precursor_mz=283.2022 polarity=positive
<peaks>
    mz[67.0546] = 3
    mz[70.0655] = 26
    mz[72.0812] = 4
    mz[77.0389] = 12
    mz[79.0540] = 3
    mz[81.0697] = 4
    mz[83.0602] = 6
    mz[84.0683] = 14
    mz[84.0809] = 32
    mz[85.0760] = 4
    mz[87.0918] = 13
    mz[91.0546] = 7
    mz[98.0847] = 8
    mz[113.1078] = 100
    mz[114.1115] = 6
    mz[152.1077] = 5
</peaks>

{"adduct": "[M+H]+", "formula": "C15H26N2O3", "fragments": "113.1078 C6H13N2+, 98.0847 C5H10N2+, 91.0546 C7H7+, 87.0918 C4H11N2+, 84.0809 C5H10N+, 84.0683 C4H8N2+, 77.0389 C6H5+, 70.0655 C4H8N+", "smiles": "CC(CC(=O)O)N1CCN(C(=O)CCC2CCC2)CC1", "instrument": "Bruker timsTOF Pro 2", "collision_energy": "60 eV", "ccs": "175.2"}
